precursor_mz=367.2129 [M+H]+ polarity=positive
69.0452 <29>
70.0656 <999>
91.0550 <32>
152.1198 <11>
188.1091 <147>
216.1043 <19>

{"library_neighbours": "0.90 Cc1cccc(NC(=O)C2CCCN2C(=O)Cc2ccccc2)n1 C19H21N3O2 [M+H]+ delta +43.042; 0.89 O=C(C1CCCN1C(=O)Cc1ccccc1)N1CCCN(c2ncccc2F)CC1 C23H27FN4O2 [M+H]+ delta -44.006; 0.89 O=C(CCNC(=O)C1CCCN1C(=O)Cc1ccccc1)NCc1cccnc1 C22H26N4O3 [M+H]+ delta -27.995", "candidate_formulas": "C21H26N4O2 (+0.1 ppm), C13H27F5N4O2 (+0.6 ppm), C13H28ClFN8O (-0.7 ppm); 22 CHNOPSFCl formulas within 5 ppm", "formula": "C21H26N4O2", "smiles": "O=C(C1CCCN1C(=O)Cc1ccccc1)N1CCC(n2ccnc2)CC1", "instrument": "Orbitrap ID-X", "collision_energy": "45% (normalized)"}
